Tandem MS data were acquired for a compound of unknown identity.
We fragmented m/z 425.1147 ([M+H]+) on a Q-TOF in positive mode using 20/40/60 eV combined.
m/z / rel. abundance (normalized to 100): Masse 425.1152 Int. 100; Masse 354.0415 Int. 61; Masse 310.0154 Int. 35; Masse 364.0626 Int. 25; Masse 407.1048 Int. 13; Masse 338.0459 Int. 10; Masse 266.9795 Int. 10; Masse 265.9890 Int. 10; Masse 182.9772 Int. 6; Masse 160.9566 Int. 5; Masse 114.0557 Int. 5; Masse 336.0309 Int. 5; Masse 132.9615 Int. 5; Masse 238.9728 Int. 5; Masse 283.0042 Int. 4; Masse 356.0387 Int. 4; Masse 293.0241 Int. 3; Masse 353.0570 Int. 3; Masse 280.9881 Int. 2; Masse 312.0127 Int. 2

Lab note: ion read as [M+H]+, so M = 425.1147 - 1.0073 = 424.1074 Da.
Formula: C19H22Cl2N4O3, +1.2 ppm, RDBE 10 (one of 255 candidates at 10 ppm).
Major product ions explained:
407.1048 C19H21Cl2N4O2+, loss of water (H2O)
364.0626 C17H16Cl2N3O2+, loss of C2H7NO
354.0415 C15H14Cl2N3O3+, loss of C4H9N
338.0459 C15H14Cl2N3O2+, loss of C4H9NO
310.0154 C13H10Cl2N3O2+, loss of C6H13NO
Answer: C19H22Cl2N4O3, CC1(C)CN(C(=O)c2ccc(Oc3cccc(Cl)c3Cl)nn2)CCN1CCO
